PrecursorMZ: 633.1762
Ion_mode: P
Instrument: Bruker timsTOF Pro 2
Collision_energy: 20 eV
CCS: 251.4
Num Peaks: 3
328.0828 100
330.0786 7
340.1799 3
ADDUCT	[2M+Na]+
FORMULA	C15H16ClN3O2
PRECURSOR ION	C30H32Cl2N6NaO4+
